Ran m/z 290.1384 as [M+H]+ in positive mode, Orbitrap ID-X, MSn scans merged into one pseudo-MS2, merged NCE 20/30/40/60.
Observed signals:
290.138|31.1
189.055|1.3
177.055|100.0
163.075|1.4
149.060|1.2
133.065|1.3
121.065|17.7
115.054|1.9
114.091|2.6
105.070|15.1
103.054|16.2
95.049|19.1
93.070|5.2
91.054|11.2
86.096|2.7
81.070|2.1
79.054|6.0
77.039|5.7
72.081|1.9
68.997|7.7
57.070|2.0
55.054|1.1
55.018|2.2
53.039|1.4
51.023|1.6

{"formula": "C16H19NO4", "class": "Phenylpropanoids and polyketides / Coumarins and derivatives", "smiles": "Cc1cc(=O)oc2cc(OCC(=O)NCC(C)C)ccc12", "name": "N-isobutyl-2-((4-methyl-2-oxo-2H-chromen-7-yl)oxy)acetamide"}
